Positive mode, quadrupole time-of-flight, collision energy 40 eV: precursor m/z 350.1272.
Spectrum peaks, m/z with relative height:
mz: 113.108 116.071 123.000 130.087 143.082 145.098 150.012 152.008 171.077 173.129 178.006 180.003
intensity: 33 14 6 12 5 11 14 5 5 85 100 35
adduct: [M+H]+
formula: C17H20ClN3O3
smiles: COC(=O)CN1CCCN(C(=O)c2cc3ccc(Cl)cc3[nH]2)CC1
